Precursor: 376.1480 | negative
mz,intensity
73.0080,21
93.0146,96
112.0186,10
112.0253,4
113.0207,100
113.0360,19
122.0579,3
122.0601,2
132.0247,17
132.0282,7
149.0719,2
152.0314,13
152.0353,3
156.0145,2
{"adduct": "[M-H]-", "formula": "C19H21F2N3O3", "name": "2-[(3,5-difluorophenyl)formamido]-N-[(4-methoxy-3,5-dimethylpyridin-2-yl)methyl]-N-methylacetamide", "smiles": "COc1c(C)cnc(CN(C)C(=O)CNC(=O)c2cc(F)cc(F)c2)c1C", "instrument": "Bruker timsTOF Pro 2", "collision_energy": "60 eV", "ccs": "183.2"}
